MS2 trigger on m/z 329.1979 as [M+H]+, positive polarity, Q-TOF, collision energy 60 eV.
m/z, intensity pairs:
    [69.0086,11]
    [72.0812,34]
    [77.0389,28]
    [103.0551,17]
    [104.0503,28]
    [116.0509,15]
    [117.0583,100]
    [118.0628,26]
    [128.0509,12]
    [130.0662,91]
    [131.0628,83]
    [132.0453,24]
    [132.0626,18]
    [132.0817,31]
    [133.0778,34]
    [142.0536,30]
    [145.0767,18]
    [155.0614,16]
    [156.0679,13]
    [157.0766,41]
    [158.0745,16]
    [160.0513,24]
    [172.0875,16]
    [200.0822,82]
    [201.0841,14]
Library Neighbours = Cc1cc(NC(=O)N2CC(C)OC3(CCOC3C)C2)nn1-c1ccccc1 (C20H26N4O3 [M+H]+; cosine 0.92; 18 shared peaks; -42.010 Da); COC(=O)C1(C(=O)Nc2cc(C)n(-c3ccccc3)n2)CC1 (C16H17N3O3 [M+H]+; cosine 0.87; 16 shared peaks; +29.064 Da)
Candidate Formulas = C13H27F3N4S (-0.7 ppm), C18H24N4O2 (+2.1 ppm), C12H26F2N4O4 (-4.8 ppm), C10H29ClN8S (-5.5 ppm), C12H29ClN4O4 (+8.8 ppm); 29 CHNOPSFCl formulas within 10 ppm
Formula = C18H24N4O2
Fragments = 200.0822 C11H10N3O+, 157.0766 C10H9N2+, 72.0812 C4H10N+
Diagnostic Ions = 77.0389 = phenyl
Groups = urea, benzene ring, morpholine, pyrazole
Smiles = Cc1cc(NC(=O)N2CC(C)(C)OCC2C)nn1-c1ccccc1
